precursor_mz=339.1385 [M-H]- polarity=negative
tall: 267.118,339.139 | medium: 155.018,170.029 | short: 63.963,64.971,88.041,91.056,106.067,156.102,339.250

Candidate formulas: C16H24N2O4S (+0.3 ppm), C11H19F3N6O3 (-3.8 ppm), C19H26ClFS (+8.8 ppm); 58 CHNOPSFCl formulas within 10 ppm. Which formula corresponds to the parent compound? C16H24N2O4S. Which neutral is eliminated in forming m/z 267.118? C3H4O2. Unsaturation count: 6. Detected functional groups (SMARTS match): amide; methoxy; sulfonamide; benzene ring; piperidine. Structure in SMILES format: COCC(=O)N1CCCC(CNS(=O)(=O)c2ccc(C)cc2)C1. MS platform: Bruker timsTOF Pro 2. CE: stepped 20/40/60 eV. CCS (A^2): 184.0.
